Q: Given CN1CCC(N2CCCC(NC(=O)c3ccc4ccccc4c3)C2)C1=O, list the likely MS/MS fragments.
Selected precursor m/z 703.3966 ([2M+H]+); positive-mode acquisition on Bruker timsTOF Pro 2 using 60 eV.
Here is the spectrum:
mz=110.0945 int=5
mz=127.0856 int=31
mz=151.1212 int=15
mz=155.0498 int=11
mz=181.1344 int=100
mz=238.1229 int=10
mz=281.1671 int=12
mz=352.2008 int=14
